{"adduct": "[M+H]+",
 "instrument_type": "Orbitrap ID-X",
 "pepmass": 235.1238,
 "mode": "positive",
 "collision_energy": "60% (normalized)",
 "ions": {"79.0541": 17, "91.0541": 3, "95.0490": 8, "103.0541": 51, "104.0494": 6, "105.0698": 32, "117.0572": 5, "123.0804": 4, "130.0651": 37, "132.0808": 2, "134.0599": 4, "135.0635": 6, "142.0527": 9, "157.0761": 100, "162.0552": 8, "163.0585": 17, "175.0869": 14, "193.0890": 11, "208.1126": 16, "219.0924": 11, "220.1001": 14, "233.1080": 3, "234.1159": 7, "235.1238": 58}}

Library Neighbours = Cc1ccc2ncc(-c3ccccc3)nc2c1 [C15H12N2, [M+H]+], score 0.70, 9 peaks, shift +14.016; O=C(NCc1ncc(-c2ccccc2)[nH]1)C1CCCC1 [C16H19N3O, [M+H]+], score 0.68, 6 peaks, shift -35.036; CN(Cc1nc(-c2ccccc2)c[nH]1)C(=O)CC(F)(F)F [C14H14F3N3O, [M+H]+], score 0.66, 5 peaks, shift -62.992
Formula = C16H14N2
Fragments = 220.1001 C15H12N2+; 157.0761 C10H9N2+; 79.0541 C6H7+
Rdbe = 11
Class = Organoheterocyclic compounds > Diazanaphthalenes > Benzodiazines
Smiles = Cc1cc2ncc(-c3ccccc3)nc2cc1C
Name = 6,7-Dimethyl-2-phenylquinoxaline
